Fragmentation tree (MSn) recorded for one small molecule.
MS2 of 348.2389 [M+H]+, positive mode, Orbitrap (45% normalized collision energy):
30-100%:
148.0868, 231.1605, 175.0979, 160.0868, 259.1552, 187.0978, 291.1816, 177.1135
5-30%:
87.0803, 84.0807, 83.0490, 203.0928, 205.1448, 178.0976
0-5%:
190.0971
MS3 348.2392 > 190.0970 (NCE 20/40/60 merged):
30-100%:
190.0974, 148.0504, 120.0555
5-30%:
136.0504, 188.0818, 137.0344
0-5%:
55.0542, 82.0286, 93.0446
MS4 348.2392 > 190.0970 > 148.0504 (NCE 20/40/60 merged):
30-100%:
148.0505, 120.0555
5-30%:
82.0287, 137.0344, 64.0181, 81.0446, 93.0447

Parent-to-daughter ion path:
C18H30N5O2+ -(C8H18N2O)-> C10H12N3O+ -(C3H6)-> C7H6N3O+
formula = C18H29N5O2
smiles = CCC(C)(OC)C(=O)N1CCc2nc(N3CCN(C)CC3)ncc2C1
